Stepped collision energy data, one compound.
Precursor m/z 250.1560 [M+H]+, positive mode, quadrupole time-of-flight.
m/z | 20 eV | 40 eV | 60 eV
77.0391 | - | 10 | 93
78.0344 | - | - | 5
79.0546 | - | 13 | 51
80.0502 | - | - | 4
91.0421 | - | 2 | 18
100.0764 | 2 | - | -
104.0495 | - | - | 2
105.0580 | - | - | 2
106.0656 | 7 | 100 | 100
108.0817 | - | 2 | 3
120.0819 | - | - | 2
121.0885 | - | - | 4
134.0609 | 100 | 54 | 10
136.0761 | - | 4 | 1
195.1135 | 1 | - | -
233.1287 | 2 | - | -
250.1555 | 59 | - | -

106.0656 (C7H8N+) becomes the base peak at high energy, while 134.0609 (C8H8NO+) holds that role at low energy.
Molecular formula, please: C13H19N3O2. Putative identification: 1-[4-(2,6-dimethylpyridine-3-carbonyl)morpholin-2-yl]methanamine. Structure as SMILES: Cc1ccc(C(=O)N2CCOC(CN)C2)c(C)n1.
